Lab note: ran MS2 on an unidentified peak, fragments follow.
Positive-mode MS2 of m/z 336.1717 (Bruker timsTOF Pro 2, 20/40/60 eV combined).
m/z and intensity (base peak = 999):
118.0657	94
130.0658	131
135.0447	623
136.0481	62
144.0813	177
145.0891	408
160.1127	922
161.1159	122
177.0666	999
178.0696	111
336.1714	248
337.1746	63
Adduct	[M+H]+
Formula	C20H21N3O2
Smiles	c1(OC)ccccc1-c1nnc(CNc2cccc3c2CCCC3)o1
